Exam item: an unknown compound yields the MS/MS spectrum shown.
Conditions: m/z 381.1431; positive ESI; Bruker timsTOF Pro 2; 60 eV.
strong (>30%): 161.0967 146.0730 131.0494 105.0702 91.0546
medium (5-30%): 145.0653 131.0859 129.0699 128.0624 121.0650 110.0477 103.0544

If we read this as [M+H]+, the neutral should be 381.1431 - 1.0073 = 380.1358 Da.
Filtering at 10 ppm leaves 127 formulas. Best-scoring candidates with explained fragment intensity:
C16H20F4N2O4 -0.3 ppm, 100%
C14H17FN8O4 +0.4 ppm, 100%
C19H19F3N2O3 +2.8 ppm, 100%
Tie-break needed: C19H19F3N2O3 = C16H20F4N2O4 on fragment coverage. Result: C19H19F3N2O3 (+2.8 ppm, RDBE 10).
Candidate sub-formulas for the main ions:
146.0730 C10H10O+, loss of C9H10F3N2O2
131.0494 C9H7O+, loss of C10H13F3N2O2
129.0699 C10H9+, loss of C9H11F3N2O3
128.0624 C10H8+, loss of C9H12F3N2O3
110.0477 C5H6N2O+, loss of C14H14F3O2
105.0702 C8H9+, loss of C11H11F3N2O3
91.0546 C7H7+, loss of C12H13F3N2O3
Annotated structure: 1-(3-methoxy-4-methylphenyl)-N-[6-(2,2,2-trifluoroethoxy)pyridin-3-yl]cyclopropane-1-carboxamide (C19H19F3N2O3), COc1cc(C2(C(=O)Nc3ccc(OCC(F)(F)F)nc3)CC2)ccc1C
